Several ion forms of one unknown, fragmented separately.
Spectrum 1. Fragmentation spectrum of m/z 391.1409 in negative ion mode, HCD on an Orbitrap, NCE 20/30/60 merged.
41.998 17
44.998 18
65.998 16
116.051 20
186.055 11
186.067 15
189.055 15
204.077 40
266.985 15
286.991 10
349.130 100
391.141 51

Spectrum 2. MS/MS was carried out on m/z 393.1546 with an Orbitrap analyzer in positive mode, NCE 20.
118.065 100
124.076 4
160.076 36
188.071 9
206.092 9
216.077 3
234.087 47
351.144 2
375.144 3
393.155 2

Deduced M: 392.1482 from 391.1409 as [M-H]-, 392.1473 from 393.1546 as [M+H]+.
FORMULA	C21H20N4O4
FRAGMENTS	from the [M-H]- precursor, 349.130 C19H17N4O3-; 204.077 C10H10N3O2-; 116.051 C8H6N-; 65.998 C3NO-; 41.998 CNO-
SMILES	c1(CC(=O)Nc2ccccc2OC)noc(C2Cc3ccccc3N2C(C)=O)n1
